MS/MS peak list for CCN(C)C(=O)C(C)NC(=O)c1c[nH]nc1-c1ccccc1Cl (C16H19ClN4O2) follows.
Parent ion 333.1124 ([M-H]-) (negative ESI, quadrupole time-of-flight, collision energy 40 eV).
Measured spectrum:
- <5%: 246.0446 [C12H9ClN3O-]
- 5-30%: 169.0392 [C10H5N2O-], 210.0670 [C12H8N3O-]
- >30%: 177.0220 [C9H6ClN2-]
CCS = 178.1
